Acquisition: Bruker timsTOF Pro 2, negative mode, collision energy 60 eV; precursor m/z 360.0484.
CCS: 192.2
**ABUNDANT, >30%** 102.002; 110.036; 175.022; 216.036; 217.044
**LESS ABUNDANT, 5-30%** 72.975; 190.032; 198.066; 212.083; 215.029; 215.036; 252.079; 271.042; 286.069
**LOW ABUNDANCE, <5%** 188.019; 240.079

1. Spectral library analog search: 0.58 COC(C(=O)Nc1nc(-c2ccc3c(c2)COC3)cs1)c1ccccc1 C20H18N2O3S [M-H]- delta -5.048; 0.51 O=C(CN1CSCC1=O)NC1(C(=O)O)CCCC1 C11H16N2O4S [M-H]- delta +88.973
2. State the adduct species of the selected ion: [M-H]-
3. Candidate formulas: C16H15N3O3S2 (+0.5 ppm), C12H11F3N5O3P (+1.4 ppm), C12H21ClFNO4S2 (-7.7 ppm), C16H8ClN9 (-9.5 ppm); 124 CHNOPSFCl formulas within 10 ppm
4. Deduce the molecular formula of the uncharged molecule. C16H15N3O3S2
5. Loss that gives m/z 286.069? C2H2OS
6. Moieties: amide; lactam; thioether; benzene ring; thiazole
7. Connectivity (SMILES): O=C(CN1CSCC1=O)Nc1nc(-c2ccc3c(c2)CCO3)cs1
